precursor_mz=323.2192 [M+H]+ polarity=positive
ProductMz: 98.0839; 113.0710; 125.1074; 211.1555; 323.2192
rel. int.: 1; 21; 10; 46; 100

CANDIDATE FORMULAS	C15H26N6O2 (+0.6 ppm), C15H34N2OS2 (+2.1 ppm), C20H28F2O (+3.4 ppm), C20H31FS (-3.5 ppm), C13H31N4O3P (-4.5 ppm); 9 CHNOPSFCl formulas within 5 ppm
FORMULA	C15H26N6O2
FRAGMENTS	211.1555 C10H19N4O+, 125.1074 C7H13N2+, 113.0710 C5H9N2O+
RDBE	6
SMILES	CC(C)c1nc(CN2CCN(CCN3CCNC3=O)CC2)no1
INSTRUMENT	Orbitrap ID-X
COLLISION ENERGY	20% (normalized)
